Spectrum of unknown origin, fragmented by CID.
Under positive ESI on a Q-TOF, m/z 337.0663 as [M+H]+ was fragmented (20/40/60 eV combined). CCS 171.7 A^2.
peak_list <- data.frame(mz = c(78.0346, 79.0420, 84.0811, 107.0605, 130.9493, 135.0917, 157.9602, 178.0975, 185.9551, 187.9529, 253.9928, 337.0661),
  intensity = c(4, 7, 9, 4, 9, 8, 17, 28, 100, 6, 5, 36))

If [M+H]+ is correct, the neutral compound is 337.0663 - 1.0073 = 336.0590 Da.
The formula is C14H17BrN4O (+1.3 ppm, RDBE 8).
Taking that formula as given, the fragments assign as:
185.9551 C6H5BrNO+, loss of C8H13N3
178.0975 C9H12N3O+, loss of C5H6BrN
157.9602 C5H5BrN+, loss of C9H13N3O
135.0917 C8H11N2+, loss of C6H7BrN2O
84.0811 C5H10N+, loss of C9H8BrN3O; tetrahydropyridinium (piperidine type)
Annotated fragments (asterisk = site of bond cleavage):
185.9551 *C(=O)c1cc(Br)cn1C
178.0975 *C(=O)N1CCCCC1c1ncc[nH]1
157.9602 *c1cc(Br)cn1C
135.0917 *CCCCC(*)c1ncc[nH]1
Assigned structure Cn1cc(Br)cc1C(=O)N1CCCCC1c1ncc[nH]1; molecular formula C14H17BrN4O.
